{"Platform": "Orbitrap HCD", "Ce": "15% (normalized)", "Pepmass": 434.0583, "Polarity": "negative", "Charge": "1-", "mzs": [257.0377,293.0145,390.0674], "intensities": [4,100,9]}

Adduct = [M-H]-
Candidate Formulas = C19H18ClN3O5S (0.0 ppm), C15H19FN3O7PS (-2.2 ppm), C28H9N3O3 (+2.7 ppm), C17H15Cl2F4N5 (+3.5 ppm), C16H25Cl2F2NO2S2 (-3.7 ppm); 155 CHNOPSFCl formulas within 5 ppm
Formula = C19H18ClN3O5S
Fragments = 390.0674 C18H17ClN3O3S-; 293.0145 C13H10ClN2O2S-
Neutral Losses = CO2 (carbon dioxide) to 390.0674
Class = Carboxylic acids and derivatives / Amino acids, peptides, and analogues
Smiles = Cc1onc(-c2ccccc2Cl)c1C(=O)NC1C(=O)N2C1SC(C)(C)C2C(=O)O
Name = cloxacillin
